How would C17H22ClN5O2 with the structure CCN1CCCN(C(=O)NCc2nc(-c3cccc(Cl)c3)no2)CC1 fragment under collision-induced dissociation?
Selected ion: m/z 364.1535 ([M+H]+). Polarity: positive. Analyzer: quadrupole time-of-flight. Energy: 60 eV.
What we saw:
72.081	264	C4H10N+
82.065	29	C5H8N+
84.081	139	C5H10N+
86.096	749	C5H12N+
98.084	33	C5H10N2+
99.092	46	C5H11N2+
101.108	513	C5H13N2+
126.115	29	C7H14N2+
127.087	296	C6H11N2O+
127.123	187	C7H15N2+
129.139	999	C7H17N2+
179.001	36	C8H4ClN2O+
Ion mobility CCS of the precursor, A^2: 176.9
